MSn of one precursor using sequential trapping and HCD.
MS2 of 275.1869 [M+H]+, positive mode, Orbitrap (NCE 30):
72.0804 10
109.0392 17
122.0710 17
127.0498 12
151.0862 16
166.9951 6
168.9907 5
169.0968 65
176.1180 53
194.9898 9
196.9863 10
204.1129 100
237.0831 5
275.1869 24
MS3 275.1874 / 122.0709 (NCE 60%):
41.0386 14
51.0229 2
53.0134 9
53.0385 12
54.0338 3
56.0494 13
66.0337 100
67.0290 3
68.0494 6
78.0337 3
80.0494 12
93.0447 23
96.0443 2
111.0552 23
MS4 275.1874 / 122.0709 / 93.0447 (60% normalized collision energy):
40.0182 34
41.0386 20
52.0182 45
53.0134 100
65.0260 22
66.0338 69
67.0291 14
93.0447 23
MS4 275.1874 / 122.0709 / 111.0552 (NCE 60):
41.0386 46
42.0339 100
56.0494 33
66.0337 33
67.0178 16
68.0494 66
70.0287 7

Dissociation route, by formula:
C15H23N4O+, minus C9H15NO gives C6H8N3+, minus CH3N gives C5H5N2+
{"formula": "C15H22N4O", "smiles": "C(=O)(C1CCN(c2nccc(C)n2)CC1)N1CCCC1"}
